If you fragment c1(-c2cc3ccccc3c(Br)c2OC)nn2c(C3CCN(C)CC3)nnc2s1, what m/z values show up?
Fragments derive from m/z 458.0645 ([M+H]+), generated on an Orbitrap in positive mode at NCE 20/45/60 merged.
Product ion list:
W (≤ 5 %)	82.0647
M (5–30 %)	94.0647 97.0882 110.0960 123.0912 125.1069 169.0792 196.0776 372.9757 443.0410
S (> 30 %)	96.0803 458.0642
